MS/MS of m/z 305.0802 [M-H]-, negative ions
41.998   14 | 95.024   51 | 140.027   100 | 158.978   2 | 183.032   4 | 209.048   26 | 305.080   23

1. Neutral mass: 306.0884
2. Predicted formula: C14H15ClN4O2
3. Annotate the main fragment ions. 183.032 C8H8ClN2O-; 95.024 C4H3N2O-; 41.998 CNO-
4. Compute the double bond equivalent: 9
5. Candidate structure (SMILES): Cc1c(Cl)cccc1NC(=O)NCCn1ncccc1=O
6. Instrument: Orbitrap ID-X
7. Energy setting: NCE 15%
